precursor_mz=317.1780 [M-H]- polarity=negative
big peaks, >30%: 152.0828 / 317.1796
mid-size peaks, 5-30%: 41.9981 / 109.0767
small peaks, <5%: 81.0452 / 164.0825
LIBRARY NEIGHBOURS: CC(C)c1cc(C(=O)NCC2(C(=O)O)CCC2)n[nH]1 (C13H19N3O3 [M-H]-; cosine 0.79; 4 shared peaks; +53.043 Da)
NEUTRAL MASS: 318.1856
CANDIDATE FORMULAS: C17H23FN4O (-1.0 ppm), C9H25ClF2N8 (-1.9 ppm), C16H27FO5 (+3.2 ppm), C10H20F2N10 (+3.9 ppm); 11 CHNOPSFCl formulas within 5 ppm
FORMULA: C17H23FN4O
DIAGNOSTIC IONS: 41.9981 = cyanate
SMILES: [nH]1nc(C(=O)NCC(c2cccc(F)c2)N(C)C)cc1CCC
INSTRUMENT: Orbitrap ID-X
COLLISION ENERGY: NCE 20/30/60 merged
